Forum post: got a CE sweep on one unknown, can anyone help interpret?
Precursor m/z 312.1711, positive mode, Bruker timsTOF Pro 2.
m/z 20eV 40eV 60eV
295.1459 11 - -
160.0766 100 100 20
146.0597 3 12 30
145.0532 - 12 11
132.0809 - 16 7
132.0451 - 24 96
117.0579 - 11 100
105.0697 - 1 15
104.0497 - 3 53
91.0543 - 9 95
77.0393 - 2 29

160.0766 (C10H10NO+) is most intense at low collision energy but is overtaken by 117.0579 (C8H7N+) at high collision energy.
Q: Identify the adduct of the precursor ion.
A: [M+H]+
Q: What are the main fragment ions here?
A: 295.1459 C18H19N2O2+; 160.0766 C10H10NO+; 146.0597 C9H8NO+; 145.0532 C9H7NO+; 132.0809 C9H10N+; 132.0451 C8H6NO+; 117.0579 C8H7N+; 105.0697 C8H9+
Q: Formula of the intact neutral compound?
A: C18H21N3O2
Q: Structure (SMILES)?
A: c1ccccc1N(CC)C(=O)CNc1cccc(C)c1C(N)=O
